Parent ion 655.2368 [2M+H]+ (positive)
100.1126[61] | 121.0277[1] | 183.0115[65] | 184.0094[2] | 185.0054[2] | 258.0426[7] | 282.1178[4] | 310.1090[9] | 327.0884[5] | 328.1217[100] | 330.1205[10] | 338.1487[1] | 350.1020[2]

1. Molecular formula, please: C15H21NO5S
2. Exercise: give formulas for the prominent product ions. 328.1217 C15H22NO5S+, 258.0426 C10H12NO5S+, 183.0115 C8H7O3S+, 100.1126 C6H14N+
3. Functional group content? carboxylic acid; amide; sulfone; benzene ring
4. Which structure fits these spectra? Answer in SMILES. CC(C)(C)CN(CC(=O)O)C(=O)c1ccc(S(C)(=O)=O)cc1
5. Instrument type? Bruker timsTOF Pro 2
6. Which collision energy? 40 eV
7. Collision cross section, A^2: 244.5
